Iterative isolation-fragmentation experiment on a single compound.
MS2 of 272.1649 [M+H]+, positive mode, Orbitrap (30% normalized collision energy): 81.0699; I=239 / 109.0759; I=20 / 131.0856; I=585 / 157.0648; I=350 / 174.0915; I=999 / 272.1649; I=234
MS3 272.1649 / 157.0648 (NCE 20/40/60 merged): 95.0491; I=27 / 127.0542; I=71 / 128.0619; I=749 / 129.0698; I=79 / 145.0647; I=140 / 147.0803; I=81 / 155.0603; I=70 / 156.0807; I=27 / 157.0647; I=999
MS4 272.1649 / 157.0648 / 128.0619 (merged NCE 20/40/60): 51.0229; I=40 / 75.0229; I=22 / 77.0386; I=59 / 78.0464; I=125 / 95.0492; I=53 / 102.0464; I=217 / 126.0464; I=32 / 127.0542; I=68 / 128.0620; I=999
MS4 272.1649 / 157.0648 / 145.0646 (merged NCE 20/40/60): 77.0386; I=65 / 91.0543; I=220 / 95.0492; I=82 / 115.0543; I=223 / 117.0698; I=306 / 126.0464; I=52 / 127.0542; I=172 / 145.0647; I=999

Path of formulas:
C17H22NO2+, minus C6H13NO gives C11H9O+, minus CHO gives C10H8+
C17H22NO2+, minus C6H13NO gives C11H9O+, minus C gives C10H9O+
Molecular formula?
C17H21NO2
Write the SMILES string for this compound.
O=C(NC1CCC(O)CC1)c1ccc2c(c1)CCC=C2
